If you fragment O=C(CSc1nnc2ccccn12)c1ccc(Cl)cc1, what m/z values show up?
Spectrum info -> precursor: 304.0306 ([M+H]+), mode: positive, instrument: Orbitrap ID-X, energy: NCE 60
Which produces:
ion 78.034: 5; ion 79.041: 5; ion 93.044: 43; ion 94.052: 7; ion 96.044: 39; ion 125.015: 20; ion 150.012: 7; ion 151.020: 100
